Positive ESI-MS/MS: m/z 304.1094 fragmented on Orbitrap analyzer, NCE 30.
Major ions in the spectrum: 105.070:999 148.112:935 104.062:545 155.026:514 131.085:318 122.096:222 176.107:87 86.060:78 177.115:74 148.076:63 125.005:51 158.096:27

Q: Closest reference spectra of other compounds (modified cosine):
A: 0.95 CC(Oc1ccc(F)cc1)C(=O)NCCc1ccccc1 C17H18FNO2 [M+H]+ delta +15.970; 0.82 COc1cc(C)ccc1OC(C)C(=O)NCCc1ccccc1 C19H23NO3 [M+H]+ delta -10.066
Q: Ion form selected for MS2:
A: [M+H]+
Q: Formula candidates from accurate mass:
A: C8H22N3O5PS (+1.1 ppm), C17H18ClNO2 (-1.6 ppm), C13H19FNO4P (-4.8 ppm); 23 CHNOPSFCl formulas within 5 ppm
Q: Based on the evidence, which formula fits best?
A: C17H18ClNO2
Q: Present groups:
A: amide; benzene ring; aryl chloride
Q: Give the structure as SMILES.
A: CC(Oc1ccccc1Cl)C(=O)NCCc1ccccc1
